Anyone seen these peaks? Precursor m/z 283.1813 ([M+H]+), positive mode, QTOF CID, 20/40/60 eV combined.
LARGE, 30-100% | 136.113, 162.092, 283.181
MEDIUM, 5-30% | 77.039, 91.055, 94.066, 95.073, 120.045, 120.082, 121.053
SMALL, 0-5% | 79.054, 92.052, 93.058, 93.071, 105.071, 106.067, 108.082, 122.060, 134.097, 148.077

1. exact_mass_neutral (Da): 282.1732
2. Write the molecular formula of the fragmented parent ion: C18H23N2O+
3. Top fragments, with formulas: 162.092 C10H12NO+; 136.113 C9H14N+; 120.082 C8H10N+
4. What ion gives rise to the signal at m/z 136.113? C9H14N+
5. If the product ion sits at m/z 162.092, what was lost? C8H11N
6. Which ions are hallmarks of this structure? 77.039 = phenyl
7. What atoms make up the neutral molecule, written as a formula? C18H22N2O
8. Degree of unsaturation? 9
9. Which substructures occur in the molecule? amide; benzene ring
10. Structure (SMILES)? Cc1ccc(NC(=O)c2cc(C)n(C3CC3)c2C)c(C)c1
11. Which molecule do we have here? 1-cyclopropyl-N-(2,4-dimethylphenyl)-2,5-dimethyl-1H-pyrrole-3-carboxamide
